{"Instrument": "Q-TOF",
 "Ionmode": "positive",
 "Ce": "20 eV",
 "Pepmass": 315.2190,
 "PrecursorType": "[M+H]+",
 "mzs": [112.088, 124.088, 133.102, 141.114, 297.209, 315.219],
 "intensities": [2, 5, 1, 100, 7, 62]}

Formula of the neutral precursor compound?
C18H26N4O
Structure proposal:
c1cc(C(C)CC(=O)NCC(C)c2nncn2C)ccc1CC
